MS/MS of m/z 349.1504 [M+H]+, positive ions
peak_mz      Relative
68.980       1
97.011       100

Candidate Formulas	C17H21FN4OS (+3.2 ppm), C9H25FN6O3S2 (+5.1 ppm), C10H22F2N4O7 (-7.3 ppm), C18H22FN2O2P (+8.1 ppm), C16H29ClN2S2 (-8.5 ppm); 68 CHNOPSFCl formulas within 10 ppm
Formula	C17H21FN4OS
Groups	amide, tertiary amine, pyrrolidine, thiophene, pyrimidine
Smiles	Cc1ncc(C(=O)NCC2CC(F)CN2Cc2cccs2)c(C)n1
Instrument	Bruker timsTOF Pro 2
Collision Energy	60 eV
